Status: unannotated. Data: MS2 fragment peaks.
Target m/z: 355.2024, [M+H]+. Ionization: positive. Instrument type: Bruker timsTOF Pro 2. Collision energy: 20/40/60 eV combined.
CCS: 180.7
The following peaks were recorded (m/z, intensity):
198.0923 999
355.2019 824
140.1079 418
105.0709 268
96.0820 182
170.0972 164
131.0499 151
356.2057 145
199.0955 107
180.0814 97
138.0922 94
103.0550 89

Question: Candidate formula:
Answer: C21H26N2O3
Question: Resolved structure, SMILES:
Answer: O=C(O)CCC1CCCN(C(=O)c2cccn2CCc2ccccc2)C1
